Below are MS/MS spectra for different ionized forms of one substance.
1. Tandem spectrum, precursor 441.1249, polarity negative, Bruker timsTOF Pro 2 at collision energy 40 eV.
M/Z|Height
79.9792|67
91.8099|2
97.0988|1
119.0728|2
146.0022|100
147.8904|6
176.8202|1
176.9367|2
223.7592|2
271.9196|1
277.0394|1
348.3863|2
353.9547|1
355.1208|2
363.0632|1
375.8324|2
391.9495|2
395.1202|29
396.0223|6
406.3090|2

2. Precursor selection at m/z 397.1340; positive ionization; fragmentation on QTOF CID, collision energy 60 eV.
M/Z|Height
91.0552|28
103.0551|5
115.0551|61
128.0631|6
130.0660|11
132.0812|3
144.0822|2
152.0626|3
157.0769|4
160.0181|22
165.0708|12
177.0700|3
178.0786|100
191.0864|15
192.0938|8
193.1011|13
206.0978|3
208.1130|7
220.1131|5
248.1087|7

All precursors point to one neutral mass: 396.1267 from 441.1249 as [M+HCOO]-; 396.1267 from 397.1340 as [M+H]+.
Assigned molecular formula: C20H20N4O3S. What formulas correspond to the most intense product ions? from the [M+H]+ precursor, 193.1011 C15H13+; 191.0864 C15H11+; 178.0786 C14H10+; 115.0551 C9H7+; 91.0552 C7H7+. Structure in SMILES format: NS(=O)(=O)c1cnn(CC(=O)N2CCc3ccccc3C2c2ccccc2)c1.
